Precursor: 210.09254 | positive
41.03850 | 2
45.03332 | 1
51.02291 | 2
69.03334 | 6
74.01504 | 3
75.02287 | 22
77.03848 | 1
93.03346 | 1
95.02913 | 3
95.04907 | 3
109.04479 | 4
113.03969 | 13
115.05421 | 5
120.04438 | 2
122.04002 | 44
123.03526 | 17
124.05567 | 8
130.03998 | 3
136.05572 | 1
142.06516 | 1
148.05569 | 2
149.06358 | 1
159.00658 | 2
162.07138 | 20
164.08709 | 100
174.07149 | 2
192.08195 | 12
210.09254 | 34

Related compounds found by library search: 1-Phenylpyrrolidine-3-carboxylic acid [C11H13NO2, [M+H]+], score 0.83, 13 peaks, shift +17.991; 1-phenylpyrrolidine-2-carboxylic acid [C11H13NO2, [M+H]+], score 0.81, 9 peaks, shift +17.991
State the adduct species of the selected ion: [M+H]+
Mass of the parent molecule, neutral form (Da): 209.0852
Give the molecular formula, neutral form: C11H12FNO2
Annotate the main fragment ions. 192.08195 C11H11FNO+, 164.08709 C10H11FN+, 162.07138 C10H9FN+, 124.05567 C7H7FN+, 122.04002 C7H5FN+, 115.05421 C9H7+, 75.02287 C6H3+, 69.03334 C4H5O+
Predicted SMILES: O=C(O)C1CCN(c2ccccc2F)C1
Which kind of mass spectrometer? Orbitrap ID-X, MSn scans merged into one pseudo-MS2
Which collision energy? stepped or merged NCE 20/30/40/60
